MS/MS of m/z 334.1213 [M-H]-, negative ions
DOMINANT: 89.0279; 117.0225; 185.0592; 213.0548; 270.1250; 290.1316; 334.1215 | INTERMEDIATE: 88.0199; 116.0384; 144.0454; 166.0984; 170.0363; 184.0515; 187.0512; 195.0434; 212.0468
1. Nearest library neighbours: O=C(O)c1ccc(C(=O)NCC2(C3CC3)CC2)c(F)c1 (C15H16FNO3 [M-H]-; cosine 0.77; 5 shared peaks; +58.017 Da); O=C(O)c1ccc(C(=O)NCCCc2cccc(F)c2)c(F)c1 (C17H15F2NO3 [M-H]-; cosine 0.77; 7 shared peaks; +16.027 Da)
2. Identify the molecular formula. C16H18FN3O4
3. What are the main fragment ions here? 290.1316 C15H17FN3O2-, 270.1250 C15H16N3O2-, 212.0468 C11H6N3O2-, 166.0984 C8H12N3O-, 144.0454 C9H6NO-, 117.0225 C7H3NO-
4. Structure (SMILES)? CC(NC(=O)c1ccc(C(=O)O)cc1F)c1nc(C(C)(C)C)no1
5. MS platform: Bruker timsTOF Pro 2
6. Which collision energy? 20/40/60 eV combined
7. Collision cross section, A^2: 194.3
